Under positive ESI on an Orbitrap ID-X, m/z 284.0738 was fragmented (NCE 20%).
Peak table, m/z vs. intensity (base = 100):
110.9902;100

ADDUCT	[M+H-H2O]+
CANDIDATE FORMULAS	C14H17F2NS2 (+0.1 ppm), C16H15NO3S (-0.6 ppm), C16H13ClFN3 (-3.7 ppm); 24 CHNOPSFCl formulas within 5 ppm
FORMULA	C16H15NO3S
FRAGMENTS	110.9902 C5H3OS+
GROUPS	lactam; ketone; alcohol; benzene ring; thiophene
SMILES	Cc1cc(C)c2c(c1)NC(=O)C2(O)CC(=O)c1cccs1
